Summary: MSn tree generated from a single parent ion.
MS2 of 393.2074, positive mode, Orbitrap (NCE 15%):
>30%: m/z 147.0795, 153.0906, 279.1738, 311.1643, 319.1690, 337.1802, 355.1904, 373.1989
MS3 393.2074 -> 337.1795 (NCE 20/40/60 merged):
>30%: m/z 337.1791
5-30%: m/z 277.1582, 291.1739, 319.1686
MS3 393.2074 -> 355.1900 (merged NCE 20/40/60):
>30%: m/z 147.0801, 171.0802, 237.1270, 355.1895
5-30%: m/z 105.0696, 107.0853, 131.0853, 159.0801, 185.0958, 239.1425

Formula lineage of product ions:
C22H30FO5+ -(FH5O2)-> C22H25O3+
C22H30FO5+ -(FH3O)-> C22H27O4+
ADDUCT	[M+H]+
FORMULA	C22H29FO5
SMILES	CC1CC2C3CCC4=CC(=O)C=CC4(C)C3(F)C(O)CC2(C)C1(O)C(=O)CO
